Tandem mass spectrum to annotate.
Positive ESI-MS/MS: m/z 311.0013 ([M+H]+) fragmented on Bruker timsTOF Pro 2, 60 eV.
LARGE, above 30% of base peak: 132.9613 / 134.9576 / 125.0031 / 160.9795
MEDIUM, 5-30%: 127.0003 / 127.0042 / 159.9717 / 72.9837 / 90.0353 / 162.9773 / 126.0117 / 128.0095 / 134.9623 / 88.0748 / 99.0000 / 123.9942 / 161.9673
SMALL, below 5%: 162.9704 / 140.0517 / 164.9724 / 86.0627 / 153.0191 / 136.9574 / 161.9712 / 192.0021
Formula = C10H12Cl2N2O3S
Name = N-(3,4-dichlorophenyl)morpholine-4-sulfonamide
Smiles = O=S(=O)(Nc1ccc(Cl)c(Cl)c1)N1CCOCC1
